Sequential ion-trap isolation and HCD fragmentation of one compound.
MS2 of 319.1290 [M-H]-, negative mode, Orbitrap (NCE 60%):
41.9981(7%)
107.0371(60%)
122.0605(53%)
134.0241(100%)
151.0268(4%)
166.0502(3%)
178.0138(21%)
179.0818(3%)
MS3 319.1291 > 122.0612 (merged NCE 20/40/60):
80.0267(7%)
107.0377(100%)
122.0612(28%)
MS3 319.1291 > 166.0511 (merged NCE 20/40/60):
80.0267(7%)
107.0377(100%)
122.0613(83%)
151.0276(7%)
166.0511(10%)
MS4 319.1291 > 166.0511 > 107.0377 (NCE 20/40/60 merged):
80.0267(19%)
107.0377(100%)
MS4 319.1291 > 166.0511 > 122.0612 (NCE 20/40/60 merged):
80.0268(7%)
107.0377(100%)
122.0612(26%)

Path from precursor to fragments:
C16H19N2O5- -(C9H11NO4)-> C7H8NO-
C16H19N2O5- -(C8H11NO2)-> C8H8NO3- -(C2H3O2)-> C6H5NO-
C16H19N2O5- -(C8H11NO2)-> C8H8NO3- -(CO2)-> C7H8NO-
- State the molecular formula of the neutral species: C16H20N2O5
- Inferred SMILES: COc1cc(NC(=O)CN2CCCCCC2=O)ccc1C(=O)O
